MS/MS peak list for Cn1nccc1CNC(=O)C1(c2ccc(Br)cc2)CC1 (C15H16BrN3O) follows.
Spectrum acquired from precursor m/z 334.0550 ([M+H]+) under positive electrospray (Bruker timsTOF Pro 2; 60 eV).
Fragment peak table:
m/z 83.062 [4] = C4H7N2+; 95.061 [100] = C5H7N2+; 115.055 [29] = C9H7+; 116.063 [63] = C9H8+
Collision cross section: 177.3
